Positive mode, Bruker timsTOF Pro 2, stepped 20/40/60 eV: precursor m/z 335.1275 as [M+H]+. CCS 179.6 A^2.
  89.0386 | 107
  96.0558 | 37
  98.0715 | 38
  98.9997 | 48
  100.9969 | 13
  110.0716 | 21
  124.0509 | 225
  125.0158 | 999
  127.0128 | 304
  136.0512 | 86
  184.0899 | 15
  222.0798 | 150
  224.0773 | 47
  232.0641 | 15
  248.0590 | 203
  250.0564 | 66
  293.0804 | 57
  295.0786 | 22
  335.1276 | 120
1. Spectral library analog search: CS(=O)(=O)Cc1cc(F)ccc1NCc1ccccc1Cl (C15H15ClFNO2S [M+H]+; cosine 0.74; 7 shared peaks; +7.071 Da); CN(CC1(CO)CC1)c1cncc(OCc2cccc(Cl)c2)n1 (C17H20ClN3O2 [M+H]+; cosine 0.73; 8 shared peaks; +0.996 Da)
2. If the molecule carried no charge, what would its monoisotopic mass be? 334.1197
3. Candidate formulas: C16H19ClN4O2 (+1.7 ppm), C16H18F4O3 (+3.0 ppm), C8H23ClN6O4S (+3.7 ppm), C14H23O7P (+6.2 ppm); 76 CHNOPSFCl formulas within 10 ppm
4. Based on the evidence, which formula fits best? C16H19ClN4O2
5. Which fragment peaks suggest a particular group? 125.0158 = chlorobenzyl
6. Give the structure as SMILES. CC(C)N(Cc1cccc(Cl)c1)C(=O)C(=O)Nc1ccn(C)n1
